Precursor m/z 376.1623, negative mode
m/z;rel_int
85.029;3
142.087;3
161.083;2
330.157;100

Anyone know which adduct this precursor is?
[M+HCOO]-
Formula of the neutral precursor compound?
C16H21N5O3
RDB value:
9
Exam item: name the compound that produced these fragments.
N-{1,3-dimethyl-1H-pyrazolo[3,4-b]pyridin-5-yl}-2,6-dioxa-9-azaspiro[4.5]decane-9-carboxamide
What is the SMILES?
Cc1nn(C)c2ncc(NC(=O)N3CCOC4(CCOC4)C3)cc12
Instrument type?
Orbitrap ID-X
Collision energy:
NCE 20
